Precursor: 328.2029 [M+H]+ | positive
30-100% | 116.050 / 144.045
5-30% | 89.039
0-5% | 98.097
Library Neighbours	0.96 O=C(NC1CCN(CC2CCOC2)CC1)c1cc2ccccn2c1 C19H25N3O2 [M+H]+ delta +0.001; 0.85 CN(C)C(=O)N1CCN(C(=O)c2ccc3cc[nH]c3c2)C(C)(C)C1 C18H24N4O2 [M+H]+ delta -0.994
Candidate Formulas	C16H26FN3O3 (-0.6 ppm), C17H30NO3P (-2.2 ppm), C10H27FN7O2P (+2.6 ppm), C19H25N3O2 (+2.9 ppm), C11H30ClN7S (-4.8 ppm); 27 CHNOPSFCl formulas within 10 ppm
Formula	C19H25N3O2
Rdbe	9
Smiles	O=C(NC1CCN(CC2CCOC2)CC1)c1ccc2[nH]ccc2c1
Instrument	Bruker timsTOF Pro 2
Collision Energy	60 eV
Ccs	183.6
